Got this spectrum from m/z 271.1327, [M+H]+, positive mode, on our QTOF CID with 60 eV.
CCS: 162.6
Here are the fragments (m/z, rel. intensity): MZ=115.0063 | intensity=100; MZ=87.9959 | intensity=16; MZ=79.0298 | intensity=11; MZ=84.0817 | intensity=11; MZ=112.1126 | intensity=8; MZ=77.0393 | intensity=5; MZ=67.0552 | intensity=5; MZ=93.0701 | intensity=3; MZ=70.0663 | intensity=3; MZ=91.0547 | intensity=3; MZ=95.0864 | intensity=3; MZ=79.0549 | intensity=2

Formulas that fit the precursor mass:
C9H22N2O5S (+1.8 ppm), C12H19ClN4O (+2.5 ppm), C13H14N6O (+9.3 ppm); 25 CHNOPSFCl formulas within 10 ppm
Predicted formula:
C12H19ClN4O
Fragment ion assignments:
115.0063 C4H4ClN2+, 84.0817 C5H10N+, 79.0298 C4H3N2+
What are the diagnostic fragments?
84.0817 = tetrahydropyridinium (piperidine type)
Please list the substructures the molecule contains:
amide, primary amine, piperidine, pyrazole, aryl chloride
Known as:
1-[2-(2-aminoethyl)piperidin-1-yl]-2-(4-chloro-1H-pyrazol-1-yl)ethan-1-one
Proposed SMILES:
NCCC1CCCCN1C(=O)Cn1cc(Cl)cn1
